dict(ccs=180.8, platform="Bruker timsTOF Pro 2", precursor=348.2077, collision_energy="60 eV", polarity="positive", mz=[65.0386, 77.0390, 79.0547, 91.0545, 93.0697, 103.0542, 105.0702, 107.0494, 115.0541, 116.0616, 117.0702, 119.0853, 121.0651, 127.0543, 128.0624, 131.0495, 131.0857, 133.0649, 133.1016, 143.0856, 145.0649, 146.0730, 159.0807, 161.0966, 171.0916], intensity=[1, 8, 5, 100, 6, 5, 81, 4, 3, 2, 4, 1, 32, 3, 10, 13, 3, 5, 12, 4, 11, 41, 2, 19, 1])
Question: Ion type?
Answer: [M+H]+
Question: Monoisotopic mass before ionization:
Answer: 347.1998
Question: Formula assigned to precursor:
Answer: C22H26N3O+
Question: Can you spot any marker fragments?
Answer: 91.0545 = benzyl/tropylium; 77.0390 = phenyl
Question: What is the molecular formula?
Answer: C22H25N3O
Question: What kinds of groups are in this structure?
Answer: secondary amine; benzene ring; imidazole
Question: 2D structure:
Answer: Cc1ccc2c(c1)OCCCC2NCc1nccn1Cc1ccccc1
